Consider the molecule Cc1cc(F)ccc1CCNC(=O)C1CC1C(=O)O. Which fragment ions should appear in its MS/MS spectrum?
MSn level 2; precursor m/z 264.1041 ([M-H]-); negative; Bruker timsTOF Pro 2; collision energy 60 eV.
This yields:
84.0448 (6), 95.0299 (3), 103.0549 (100), 110.0242 (7), 123.0607 (87), 133.0466 (4), 172.0550 (4), 184.0575 (3)
CCS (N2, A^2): 163.8
